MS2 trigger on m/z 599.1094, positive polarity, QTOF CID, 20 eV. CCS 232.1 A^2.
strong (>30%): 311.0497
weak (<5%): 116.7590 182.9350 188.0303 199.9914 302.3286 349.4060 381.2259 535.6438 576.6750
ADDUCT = [2M+Na]+
NEUTRAL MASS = 288.0602
FORMULA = C11H16N2O3S2
PRECURSOR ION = C22H32N4NaO6S4+
FRAGMENTS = 311.0497 C11H16N2NaO3S2+
